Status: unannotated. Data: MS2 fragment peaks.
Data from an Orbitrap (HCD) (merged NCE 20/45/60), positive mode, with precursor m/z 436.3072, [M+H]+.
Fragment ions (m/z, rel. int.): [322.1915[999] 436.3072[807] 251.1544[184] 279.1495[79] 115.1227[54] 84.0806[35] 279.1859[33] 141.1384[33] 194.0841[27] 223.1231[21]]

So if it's [M+H]+, the molecule itself is 436.3072 - 1.0073 = 435.2999 Da.
Entry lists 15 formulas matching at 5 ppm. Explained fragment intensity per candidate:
C26H37N5O +0.3 ppm, 100%
C18H39ClFN9 -0.4 ppm, 82%
C18H41N7O3S +1.8 ppm, 81%
Most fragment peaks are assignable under C26H37N5O, so it is kept (+0.3 ppm, RDBE 11).
My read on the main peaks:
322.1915 C20H24N3O+, loss of C6H14N2
279.1495 C18H19N2O+, loss of C8H19N3
251.1544 C17H19N2+, loss of C9H19N3O
141.1384 C8H17N2+, loss of C18H21N3O
115.1227 C6H15N2+, loss of C20H23N3O
84.0806 C5H10N+, loss of C21H28N4O
Matched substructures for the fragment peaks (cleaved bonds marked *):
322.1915 *CCNC(=O)c1cccc(-c2ccc(N3CCCCCC3)nc2)c1
279.1495 *C(=O)c1cccc(-c2ccc(N3CCCCCC3)nc2)c1
251.1544 *c1cccc(-c2ccc(N3CCCCCC3)nc2)c1
141.1384 *CCN1CCN(CC)CC1
The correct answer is 3-[6-(AZEPAN-1-YL)PYRIDIN-3-YL]-N-[2-(4-ETHYLPIPERAZIN-1-YL)ETHYL]BENZAMIDE, C26H37N5O, SMILES C(CN1CCN(CC)CC1)NC(=O)c1cccc(-c2ccc(N3CCCCCC3)nc2)c1.
